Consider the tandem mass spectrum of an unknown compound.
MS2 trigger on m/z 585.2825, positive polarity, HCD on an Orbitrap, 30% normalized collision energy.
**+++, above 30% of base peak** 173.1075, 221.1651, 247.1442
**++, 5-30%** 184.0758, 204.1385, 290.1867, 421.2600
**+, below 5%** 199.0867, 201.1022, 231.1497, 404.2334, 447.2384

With [M+H]+ as the ion type, we get M = 585.2825 - 1.0073 = 584.2752.
Against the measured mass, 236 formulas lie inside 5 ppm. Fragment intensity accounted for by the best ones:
C29H45FN2O5S2 -0.3 ppm, 100%
C24H38ClFN10O4 +0.4 ppm, 100%
C23H38FN10O5P +0.7 ppm, 100%
C32H36N6O5 +0.9 ppm, 100%
Result: C32H36N6O5 (+0.9 ppm, RDBE 18). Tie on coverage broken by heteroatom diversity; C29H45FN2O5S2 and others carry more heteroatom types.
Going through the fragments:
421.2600 C25H33N4O2+, loss of C7H4N2O3
290.1867 C16H24N3O2+, loss of C16H13N3O3
247.1442 C14H19N2O2+, loss of C18H18N4O3
221.1651 C13H21N2O+, loss of C19H16N4O4
173.1075 C11H13N2+, loss of C21H24N4O5
Output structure COc1ccc(C2(CNC(=O)C(C)(Cc3c[nH]c4ccccc34)NC(=O)Nc3ccc([N+](=O)[O-])cc3)CCCCC2)nc1, formula C32H36N6O5.
Any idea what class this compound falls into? Organic acids and derivatives > Carboxylic acids and derivatives > Amino acids, peptides, and analogues
